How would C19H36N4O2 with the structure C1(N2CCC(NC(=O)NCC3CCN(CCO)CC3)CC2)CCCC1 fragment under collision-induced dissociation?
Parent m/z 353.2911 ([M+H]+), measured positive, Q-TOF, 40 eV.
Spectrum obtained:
(84.0813,11) (127.0868,19) (142.1229,15) (152.1441,17) (167.1182,10) (169.1702,5) (185.1290,100) (195.1497,82)
CCS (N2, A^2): 190.3
